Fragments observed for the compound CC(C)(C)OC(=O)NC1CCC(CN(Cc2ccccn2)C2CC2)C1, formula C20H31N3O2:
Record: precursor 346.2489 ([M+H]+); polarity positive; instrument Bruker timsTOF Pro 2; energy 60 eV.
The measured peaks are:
65.0387  7
70.0653  20
72.0808  5
77.0388  8
79.0544  36
80.0495  5
81.0700  100
92.0500  99
93.0576  58
96.0807  3
98.0968  22
107.0609  4
108.0814  4
110.0968  9
117.0579  25
120.0812  6
130.0654  4
132.0811  22
138.1282  7
149.1079  24
